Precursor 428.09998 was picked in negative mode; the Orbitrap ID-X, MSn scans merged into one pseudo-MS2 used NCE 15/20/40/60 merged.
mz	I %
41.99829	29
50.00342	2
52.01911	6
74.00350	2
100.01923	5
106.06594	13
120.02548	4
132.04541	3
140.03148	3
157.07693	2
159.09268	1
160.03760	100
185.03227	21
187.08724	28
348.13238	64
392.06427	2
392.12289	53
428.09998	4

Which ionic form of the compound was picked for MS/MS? [M+Cl]-
What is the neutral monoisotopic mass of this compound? 393.1300
Formulas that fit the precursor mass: C10H21F2N5O9 (-0.4 ppm), C15H28N3O3PS2 (-1.0 ppm), C19H18F3N3O3 (+1.4 ppm), C15H20N7O4P (-2.2 ppm); 72 CHNOPSFCl formulas within 5 ppm
Proposed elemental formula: C19H18F3N3O3
Assigned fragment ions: 392.12289 C19H17F3N3O3-; 348.13238 C18H17F3N3O-; 160.03760 C7H5F3N-
Annotated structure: N(C(=O)NCC1CN(c2ccc(C)cc2)C(=O)O1)c1ccccc1C(F)(F)F
